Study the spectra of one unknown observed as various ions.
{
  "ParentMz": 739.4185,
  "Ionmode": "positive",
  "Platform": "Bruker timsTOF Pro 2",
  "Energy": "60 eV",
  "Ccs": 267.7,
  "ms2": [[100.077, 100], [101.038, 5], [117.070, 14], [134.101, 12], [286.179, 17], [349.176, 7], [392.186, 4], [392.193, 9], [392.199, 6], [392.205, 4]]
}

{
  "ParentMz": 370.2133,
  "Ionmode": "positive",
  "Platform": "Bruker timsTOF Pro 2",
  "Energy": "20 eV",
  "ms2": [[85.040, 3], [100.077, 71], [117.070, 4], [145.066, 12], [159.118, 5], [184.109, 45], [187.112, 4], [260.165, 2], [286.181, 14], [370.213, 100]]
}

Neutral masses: 369.2056 from 739.4185 as [2M+H]+; 369.2060 from 370.2133 as [M+H]+.
1. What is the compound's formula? C21H27N3O3
2. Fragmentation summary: from the [M+H]+ precursor, 286.181 C18H24NO2+, 184.109 C8H14N3O2+, 159.118 C12H15+, 145.066 C10H9O+, 100.077 C5H10NO+
3. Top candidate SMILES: COC1CC(c2nnc(C)o2)N(C(=O)CC=Cc2ccc(C(C)C)cc2)C1
